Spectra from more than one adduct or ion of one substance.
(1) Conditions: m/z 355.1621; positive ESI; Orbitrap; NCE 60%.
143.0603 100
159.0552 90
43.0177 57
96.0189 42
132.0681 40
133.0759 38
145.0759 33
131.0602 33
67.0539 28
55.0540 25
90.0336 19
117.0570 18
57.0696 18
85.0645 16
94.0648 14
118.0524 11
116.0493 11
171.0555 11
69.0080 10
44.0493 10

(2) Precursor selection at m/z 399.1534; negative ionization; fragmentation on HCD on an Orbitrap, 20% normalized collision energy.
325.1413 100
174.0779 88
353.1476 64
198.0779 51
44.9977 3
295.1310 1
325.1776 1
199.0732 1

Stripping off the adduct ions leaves 354.1548 from 355.1621 as [M+H]+, 354.1552 from 399.1534 as [M+HCOO]-.
Formula	C16H18N8O2
Fragments	from the [M+HCOO]- precursor, 353.1476 C16H17N8O2-
Smiles	Cn1nnnc1-c1cccc(NC(=O)c2cn(CC3(C)COC3)nn2)c1
